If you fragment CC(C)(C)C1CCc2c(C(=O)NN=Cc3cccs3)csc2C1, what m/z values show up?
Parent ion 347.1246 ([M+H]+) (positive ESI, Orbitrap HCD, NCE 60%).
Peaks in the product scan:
low abundance [≤ 5 %] at m/z 111.0259.
less abundant [5–30 %] at m/z 220.1155,153.0114,137.0416,57.0696.
abundant [> 30 %] at m/z 221.0995,110.0055,97.0102.
